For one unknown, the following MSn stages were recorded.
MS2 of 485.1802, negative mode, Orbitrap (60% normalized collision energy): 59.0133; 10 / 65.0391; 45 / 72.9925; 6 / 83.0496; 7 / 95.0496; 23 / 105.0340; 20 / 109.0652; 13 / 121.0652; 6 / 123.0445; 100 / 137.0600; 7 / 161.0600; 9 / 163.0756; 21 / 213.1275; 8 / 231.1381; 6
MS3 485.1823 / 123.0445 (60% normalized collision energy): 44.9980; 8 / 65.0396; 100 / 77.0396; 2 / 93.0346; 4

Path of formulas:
C26H29O9-, minus C19H22O7 gives C7H7O2-
1. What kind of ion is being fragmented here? [M-H]-
2. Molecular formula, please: C26H30O9
3. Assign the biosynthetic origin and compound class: Terpenoids / Triterpenoids
4. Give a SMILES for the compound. O1C2CC(=O)OCC23C(C(=O)C(O)C2(C)C3CCC3(C)C(c4ccoc4)OC(=O)C4OC432)C1(C)C
5. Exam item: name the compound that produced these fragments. Rutaevin
6. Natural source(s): Tetradium glabrifolium, Tetradium ruticarpum, among others
